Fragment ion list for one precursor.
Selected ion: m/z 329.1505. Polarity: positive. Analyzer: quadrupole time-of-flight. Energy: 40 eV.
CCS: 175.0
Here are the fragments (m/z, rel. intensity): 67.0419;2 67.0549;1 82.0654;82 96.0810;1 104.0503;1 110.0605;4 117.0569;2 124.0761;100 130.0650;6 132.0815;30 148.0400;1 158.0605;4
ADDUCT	[M+H]+
FORMULA	C18H20N2O4
GROUPS	carboxylic acid, amide, benzene ring
SMILES	Cc1noc(C)c1C(C)C(=O)N1CCC(C(=O)O)c2ccccc21
NAME	1-[2-(3,5-dimethyl-1,2-oxazol-4-yl)propanoyl]-1,2,3,4-tetrahydroquinoline-4-carboxylic acid
